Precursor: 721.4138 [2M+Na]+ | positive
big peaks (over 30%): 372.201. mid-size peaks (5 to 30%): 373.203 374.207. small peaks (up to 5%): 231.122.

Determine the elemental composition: C17H27N5O3. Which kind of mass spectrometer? Bruker timsTOF Pro 2. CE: 20/40/60 eV combined. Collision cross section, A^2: 261.9.
